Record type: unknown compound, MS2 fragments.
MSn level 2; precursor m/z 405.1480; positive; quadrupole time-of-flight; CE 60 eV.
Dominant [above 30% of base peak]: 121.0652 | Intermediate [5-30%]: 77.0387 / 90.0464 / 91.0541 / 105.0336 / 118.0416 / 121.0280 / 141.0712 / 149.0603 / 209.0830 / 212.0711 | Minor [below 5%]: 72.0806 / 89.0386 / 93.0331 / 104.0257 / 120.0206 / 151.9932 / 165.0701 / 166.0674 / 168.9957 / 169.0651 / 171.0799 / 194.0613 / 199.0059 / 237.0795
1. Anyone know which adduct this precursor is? [M+H]+
2. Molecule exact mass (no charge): 404.1406
3. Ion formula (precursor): C20H25N2O5S+
4. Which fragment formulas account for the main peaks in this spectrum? 149.0603 C9H9O2+; 121.0652 C8H9O+; 105.0336 C7H5O+; 91.0541 C7H7+; 77.0387 C6H5+
5. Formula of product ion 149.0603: C9H9O2+
6. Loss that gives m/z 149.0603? C11H16N2O3S
7. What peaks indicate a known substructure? 105.0336 = benzoyl; 91.0541 = benzyl/tropylium; 77.0387 = phenyl
8. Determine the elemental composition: C20H24N2O5S
9. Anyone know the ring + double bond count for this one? 10
10. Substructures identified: ester; amide; methoxy; sulfonamide; benzene ring
11. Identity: methyl 4-({[3-(diethylsulfamoyl)phenyl]formamido}methyl)benzoate
12. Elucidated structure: CCN(CC)S(=O)(=O)c1cccc(C(=O)NCc2ccc(C(=O)OC)cc2)c1
